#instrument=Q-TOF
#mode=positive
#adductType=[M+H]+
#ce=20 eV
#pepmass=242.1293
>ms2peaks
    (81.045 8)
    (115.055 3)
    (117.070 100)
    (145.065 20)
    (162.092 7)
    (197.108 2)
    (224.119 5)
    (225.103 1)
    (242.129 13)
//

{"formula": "C14H15N3O", "name": "1-phenyl-N-[(1H-pyrazol-3-yl)methyl]cyclopropane-1-carboxamide", "smiles": "c1(C2(C(=O)NCc3cc[nH]n3)CC2)ccccc1"}
